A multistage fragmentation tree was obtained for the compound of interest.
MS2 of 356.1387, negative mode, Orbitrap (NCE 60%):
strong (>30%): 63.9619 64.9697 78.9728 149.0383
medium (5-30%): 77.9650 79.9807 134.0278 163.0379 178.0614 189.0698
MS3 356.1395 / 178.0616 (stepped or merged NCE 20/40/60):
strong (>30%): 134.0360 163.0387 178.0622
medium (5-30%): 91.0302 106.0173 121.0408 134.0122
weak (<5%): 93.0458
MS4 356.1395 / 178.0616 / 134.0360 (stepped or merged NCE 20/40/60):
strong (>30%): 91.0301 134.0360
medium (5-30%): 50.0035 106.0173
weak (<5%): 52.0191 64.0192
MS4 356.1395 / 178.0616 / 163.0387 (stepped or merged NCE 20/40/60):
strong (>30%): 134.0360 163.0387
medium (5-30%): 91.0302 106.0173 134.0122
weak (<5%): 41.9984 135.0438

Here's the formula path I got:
C14H22N5O4S-, minus C6H14N2O2S gives C8H8N3O2-, minus C2H4O gives C6H4N3O-
C14H22N5O4S-, minus C6H14N2O2S gives C8H8N3O2-, minus CH3 gives C7H5N3O2-
Adduct: [M-H]-
Formula: C14H23N5O4S
Smiles: Cn1c(N2CCC(NS(=O)(=O)N3CCCC3)C2)cc(=O)n(C)c1=O
